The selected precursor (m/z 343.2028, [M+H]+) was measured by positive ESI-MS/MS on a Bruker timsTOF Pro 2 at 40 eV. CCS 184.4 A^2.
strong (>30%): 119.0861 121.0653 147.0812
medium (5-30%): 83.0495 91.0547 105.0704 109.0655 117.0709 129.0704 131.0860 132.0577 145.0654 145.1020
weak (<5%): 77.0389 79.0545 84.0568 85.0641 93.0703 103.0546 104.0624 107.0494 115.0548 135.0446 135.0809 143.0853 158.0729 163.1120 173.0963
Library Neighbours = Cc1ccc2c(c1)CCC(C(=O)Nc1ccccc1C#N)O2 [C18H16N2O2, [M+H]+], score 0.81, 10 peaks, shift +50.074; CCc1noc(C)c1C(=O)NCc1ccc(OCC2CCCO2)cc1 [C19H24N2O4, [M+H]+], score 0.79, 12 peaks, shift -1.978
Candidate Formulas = C20H26N2O3 (+3.5 ppm), C10H24F2N8O3 (+4.6 ppm), C15H32FO5P (-4.7 ppm), C20H29ClF2 (+8.6 ppm), C14H31FN2O4S (-9.7 ppm); 39 CHNOPSFCl formulas within 10 ppm
Formula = C20H26N2O3
Fragments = 147.0812 C10H11O+; 145.0654 C10H9O+; 121.0653 C8H9O+; 119.0861 C9H11+; 91.0547 C7H7+
Rdbe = 9
Smiles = c1ccc(OCC2CCCO2)c(CNCc2noc3c2CCCC3)c1
Name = ({2-[(oxolan-2-yl)methoxy]phenyl}methyl)[(4,5,6,7-tetrahydro-1,2-benzoxazol-3-yl)methyl]amine
